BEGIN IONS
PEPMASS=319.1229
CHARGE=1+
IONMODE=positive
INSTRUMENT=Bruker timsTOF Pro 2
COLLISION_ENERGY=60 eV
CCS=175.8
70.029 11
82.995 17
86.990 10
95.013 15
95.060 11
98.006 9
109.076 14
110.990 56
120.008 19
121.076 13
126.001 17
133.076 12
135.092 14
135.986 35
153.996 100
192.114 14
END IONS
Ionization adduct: [M+H]+. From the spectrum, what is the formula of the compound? C15H18N4O2S. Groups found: amide, piperidine, thiophene, imidazole. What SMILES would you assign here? C(N)(=O)c1csc(C(=O)N2CCCC(c3nccn3C)C2)c1.
